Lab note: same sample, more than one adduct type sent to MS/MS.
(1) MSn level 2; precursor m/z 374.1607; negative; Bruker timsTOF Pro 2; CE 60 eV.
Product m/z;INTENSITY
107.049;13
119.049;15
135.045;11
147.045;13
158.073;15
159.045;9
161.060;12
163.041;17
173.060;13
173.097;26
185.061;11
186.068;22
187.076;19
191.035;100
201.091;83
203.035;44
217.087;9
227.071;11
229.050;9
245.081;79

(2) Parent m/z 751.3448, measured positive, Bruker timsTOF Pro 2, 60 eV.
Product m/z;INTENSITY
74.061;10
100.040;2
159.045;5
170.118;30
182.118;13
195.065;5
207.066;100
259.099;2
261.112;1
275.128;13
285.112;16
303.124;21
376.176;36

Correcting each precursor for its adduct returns 375.1680 from 374.1607 as [M-H]-; 375.1688 from 751.3448 as [2M+H]+.
Write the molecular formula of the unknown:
C20H25NO6
Identify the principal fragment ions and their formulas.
from the [2M+H]+ precursor, 376.176 C20H26NO6+, 303.124 C17H19O5+, 285.112 C17H17O4+, 207.066 C11H11O4+, 170.118 C9H16NO2+
Write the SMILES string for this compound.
COc1c(C)c2c(c(O)c1CC=C(C)CCC(=O)N1CC(O)C1)C(=O)OC2
